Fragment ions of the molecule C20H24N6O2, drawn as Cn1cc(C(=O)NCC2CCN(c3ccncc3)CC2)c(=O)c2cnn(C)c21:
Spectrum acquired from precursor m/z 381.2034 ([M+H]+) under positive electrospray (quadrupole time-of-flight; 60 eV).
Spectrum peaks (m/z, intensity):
79.042	57
107.061	229
121.076	131
133.077	61
134.073	99
149.035	389
161.108	68
162.066	230
175.124	109
190.061	999
218.129	227
